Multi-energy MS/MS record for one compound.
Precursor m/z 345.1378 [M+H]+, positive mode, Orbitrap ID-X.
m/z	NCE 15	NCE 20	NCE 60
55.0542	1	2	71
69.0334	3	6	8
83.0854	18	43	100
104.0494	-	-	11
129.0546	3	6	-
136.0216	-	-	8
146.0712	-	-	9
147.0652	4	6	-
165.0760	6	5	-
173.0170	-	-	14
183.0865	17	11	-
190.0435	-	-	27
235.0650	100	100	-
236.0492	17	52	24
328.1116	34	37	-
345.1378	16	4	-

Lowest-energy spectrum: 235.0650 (C10H11N4OS+) on top. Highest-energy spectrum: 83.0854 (C6H11+) on top.
{"fragments": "328.1116 C17H18N3O2S+, 236.0492 C10H10N3O2S+, 235.0650 C10H11N4OS+, 190.0435 C9H8N3S+, 173.0170 C9H5N2S+, 83.0854 C6H11+, 55.0542 C4H7+", "formula": "C17H20N4O2S", "smiles": "NC(=O)c1nc(Nc2ccccc2)sc1NC(=O)C1CCCCC1"}
